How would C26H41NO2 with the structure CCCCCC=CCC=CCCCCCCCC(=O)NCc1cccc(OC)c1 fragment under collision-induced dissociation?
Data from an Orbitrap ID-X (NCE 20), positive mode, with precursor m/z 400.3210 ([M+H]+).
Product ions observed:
**High [>30%]** 121.064 [C8H9O+],138.091 [C8H12NO+],400.321 [C26H42NO2+]
**Mid [5-30%]** 136.075 [C8H10NO+]
**Low [<5%]** 234.148 [C14H20NO2+],245.226 [C18H29+],248.164 [C15H22NO2+],383.294 [C26H39O2+]
